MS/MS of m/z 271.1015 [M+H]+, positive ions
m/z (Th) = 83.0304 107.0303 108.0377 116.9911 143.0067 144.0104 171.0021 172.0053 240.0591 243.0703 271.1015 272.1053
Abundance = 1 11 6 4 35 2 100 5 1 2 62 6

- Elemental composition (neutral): C13H16ClFN2O
- How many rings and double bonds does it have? 6
- Structure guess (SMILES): CN(C(=O)c1cc(C)c(F)cc1Cl)C1CCNC1
- Compound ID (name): 2-chloro-4-fluoro-N,5-dimethyl-N-(pyrrolidin-3-yl)benzamide
- MS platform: Bruker timsTOF Pro 2
- Energy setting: stepped 20/40/60 eV
- CCS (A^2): 161.9
